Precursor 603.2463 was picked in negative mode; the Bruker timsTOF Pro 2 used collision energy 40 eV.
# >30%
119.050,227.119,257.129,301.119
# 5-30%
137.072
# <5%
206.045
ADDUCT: [2M-H]-
FORMULA: C16H18N2O4
PRECURSOR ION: C32H35N4O8-
FRAGMENTS: 301.119 C16H17N2O4-; 257.129 C15H17N2O2-; 227.119 C14H15N2O-
GROUPS: carboxylic acid; amide; methoxy; nitrile; benzene ring
SMILES: COc1ccc(CNC(=O)C2(C#N)CCCC2)cc1C(=O)O
